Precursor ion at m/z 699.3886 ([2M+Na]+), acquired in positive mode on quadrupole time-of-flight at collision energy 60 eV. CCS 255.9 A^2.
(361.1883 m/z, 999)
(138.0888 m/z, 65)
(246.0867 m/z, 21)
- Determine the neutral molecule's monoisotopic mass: 338.1994
- Formula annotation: C21H26N2O2
- Exercise: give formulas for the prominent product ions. 361.1883 C21H26N2NaO2+, 138.0888 C6H13NNaO+
- Unsaturation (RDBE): 10
- Tentative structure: CN(CC1CC(O)C1)C(=O)NCCc1cccc(-c2ccccc2)c1
- Which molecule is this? 1-(2-{[1,1'-biphenyl]-3-yl}ethyl)-3-[(3-hydroxycyclobutyl)methyl]-3-methylurea
